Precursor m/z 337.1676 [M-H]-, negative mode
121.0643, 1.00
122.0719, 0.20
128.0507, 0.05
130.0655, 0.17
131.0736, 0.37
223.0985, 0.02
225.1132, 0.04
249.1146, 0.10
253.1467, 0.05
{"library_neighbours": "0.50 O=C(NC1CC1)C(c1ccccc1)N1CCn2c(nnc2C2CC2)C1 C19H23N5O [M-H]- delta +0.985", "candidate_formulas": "C19H22N4O2 (+1.8 ppm), C15H27FO7 (+2.4 ppm), C11H27ClN8S (-5.7 ppm), C12H19FN10O (+6.3 ppm), C14H20F2N8 (-8.9 ppm); 38 CHNOPSFCl formulas within 10 ppm", "formula": "C19H22N4O2", "fragments": "131.0736 C9H9N-, 122.0719 C6H8N3-, 121.0643 C8H9O-", "rdbe": "11", "smiles": "O=C(O)c1cccc2c1CCCN2Cc1nnc(C2CC2)n1C1CC1", "instrument": "Bruker timsTOF Pro 2", "collision_energy": "60 eV", "ccs": "183.8"}
